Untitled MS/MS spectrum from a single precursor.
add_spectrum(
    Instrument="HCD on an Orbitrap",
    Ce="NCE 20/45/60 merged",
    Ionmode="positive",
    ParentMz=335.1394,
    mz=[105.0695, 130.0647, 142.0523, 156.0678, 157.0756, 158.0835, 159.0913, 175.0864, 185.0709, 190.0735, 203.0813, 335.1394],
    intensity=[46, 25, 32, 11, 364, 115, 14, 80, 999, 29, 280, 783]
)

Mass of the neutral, [M+H]+ basis: 335.1394 - 1.0073 = 334.1321 Da
Accurate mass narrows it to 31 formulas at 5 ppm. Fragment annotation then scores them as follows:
C13H18N8OS -0.9 ppm, 100%
C20H18N2O3 +1.1 ppm, 100%
C17H19FN2O4 -2.3 ppm, 100%
C10H16F2N8O3 +2.3 ppm, 100%
C15H19ClN6O +3.7 ppm, 100%
Coverage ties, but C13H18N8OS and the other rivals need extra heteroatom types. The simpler C20H18N2O3 is right (+1.1 ppm; RDBE 13).
Peak-by-peak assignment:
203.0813 C11H11N2O2+, loss of C9H8O
185.0709 C11H9N2O+, loss of C9H10O2
175.0864 C10H11N2O+, loss of C10H8O2
158.0835 C10H10N2+, loss of C10H9O3
157.0756 C10H9N2+, loss of C10H10O3
142.0523 C9H6N2+, loss of C11H13O3
105.0695 C8H9+, loss of C12H10N2O3
Suggested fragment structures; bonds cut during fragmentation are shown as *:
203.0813 *OC(=O)c1ccc2nc(C)c(C)nc2c1
185.0709 *C(=O)c1ccc2nc(C)c(C)nc2c1
158.0835 *c1ccc2nc(C)c(C)nc2c1
157.0756 *c1ccc2nc(C)c(C)nc2c1
Formula C20H18N2O3 - structure Cc1nc2cc(C(=O)OCC(=O)c3ccc(C)cc3)ccc2nc1C.
